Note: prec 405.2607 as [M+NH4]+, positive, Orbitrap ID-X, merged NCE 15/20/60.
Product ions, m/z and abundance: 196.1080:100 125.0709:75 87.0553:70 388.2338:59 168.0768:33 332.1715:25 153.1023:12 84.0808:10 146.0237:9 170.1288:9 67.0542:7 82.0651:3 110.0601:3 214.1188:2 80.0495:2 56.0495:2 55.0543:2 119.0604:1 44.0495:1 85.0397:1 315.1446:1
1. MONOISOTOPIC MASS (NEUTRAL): 387.2270
2. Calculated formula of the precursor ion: C20H33N6O3+
3. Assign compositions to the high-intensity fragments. 388.2338 C20H30N5O3+, 196.1080 C9H14N3O2+, 168.0768 C7H10N3O2+, 125.0709 C6H9N2O+, 87.0553 C3H7N2O+
4. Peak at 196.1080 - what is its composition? C9H14N3O2+
5. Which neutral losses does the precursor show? H3N (ammonia from the adduct) to 388.2338
6. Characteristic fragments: 84.0808 = tetrahydropyridinium (piperidine type)
7. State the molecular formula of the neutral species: C20H29N5O3
8. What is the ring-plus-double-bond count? 9
9. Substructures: amide; urea; benzene ring; piperidine
10. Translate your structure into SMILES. CC(C)(C)NC(=O)c1cccc(NC(=O)N2CCC(N3CCNC3=O)CC2)c1
